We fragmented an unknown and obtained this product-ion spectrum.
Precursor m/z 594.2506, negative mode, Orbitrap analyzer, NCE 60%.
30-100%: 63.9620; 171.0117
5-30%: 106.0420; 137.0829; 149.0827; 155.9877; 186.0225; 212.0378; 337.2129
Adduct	[M-H]-
Formula	C29H37N7O5S
Class	Organoheterocyclic compounds / Diazanaphthalenes
Smiles	c1(C2CCN(c3nc(C)nc(NCC(NS(=O)(=O)c4ccc(OC)cc4)C(=O)O)c3C)CC2)ccc2c(n1)NCCC2
